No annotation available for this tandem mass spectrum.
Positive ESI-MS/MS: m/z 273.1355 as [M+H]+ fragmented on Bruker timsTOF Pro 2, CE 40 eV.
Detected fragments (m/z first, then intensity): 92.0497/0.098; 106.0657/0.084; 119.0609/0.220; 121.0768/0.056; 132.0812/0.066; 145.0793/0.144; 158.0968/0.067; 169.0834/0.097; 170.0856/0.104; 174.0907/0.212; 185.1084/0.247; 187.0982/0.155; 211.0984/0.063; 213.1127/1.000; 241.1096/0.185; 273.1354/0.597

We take [M+H]+, so the intact neutral weighs 273.1355 - 1.0073 = 272.1282 Da.
The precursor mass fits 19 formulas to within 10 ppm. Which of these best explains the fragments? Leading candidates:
C11H17FN4O3 -0.9 ppm, 76%
C6H18ClFN8O +2.2 ppm, 64%
C14H16N4O2 +3.3 ppm, 91%
C9H16F4N4O +8.1 ppm, 61%
With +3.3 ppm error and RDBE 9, C14H16N4O2 fits the fragments better than the alternatives.
Formulas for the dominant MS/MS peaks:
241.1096 C13H13N4O+, loss of methanol (CH4O)
213.1127 C12H13N4+, loss of C2H4O2
211.0984 C12H11N4+, loss of C2H6O2
187.0982 C10H11N4+, loss of C4H6O2
169.0834 C7H11N3O2+, loss of C7H6N
92.0497 C6H6N+, loss of C8H11N3O2
Annotation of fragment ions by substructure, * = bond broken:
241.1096 *C(=O)C1CCc2nnc(-c3cccc(C)n3)n2C1
213.1127 *C1CCc2nnc(-c3cccc(C)n3)n2C1
211.0984 *C1CCc2nnc(-c3cccc(C)n3)n2C1
92.0497 *c1cccc(C)n1
So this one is methyl 3-(6-methylpyridin-2-yl)-5H,6H,7H,8H-[1,2,4]triazolo[4,3-a]pyridine-6-carboxylate, C14H16N4O2, with SMILES Cc1cccc(-c2nnc3n2CC(C(=O)OC)CC3)n1.
